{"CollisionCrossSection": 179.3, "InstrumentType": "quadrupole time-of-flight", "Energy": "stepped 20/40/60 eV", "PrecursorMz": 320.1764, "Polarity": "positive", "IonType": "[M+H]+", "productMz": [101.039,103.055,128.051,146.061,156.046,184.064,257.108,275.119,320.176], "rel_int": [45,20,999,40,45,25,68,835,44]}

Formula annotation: C20H21N3O
Compound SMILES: CN(C)C(CNC(=O)c1nccc2ccccc12)c1ccccc1
